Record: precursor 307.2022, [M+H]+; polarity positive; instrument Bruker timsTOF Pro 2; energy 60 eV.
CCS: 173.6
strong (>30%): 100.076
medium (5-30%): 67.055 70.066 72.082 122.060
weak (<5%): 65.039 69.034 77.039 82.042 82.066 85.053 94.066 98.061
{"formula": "C17H26N2O3", "smiles": "COC1CCCC1C1COCCN1Cc1ncc(C2CC2)o1"}
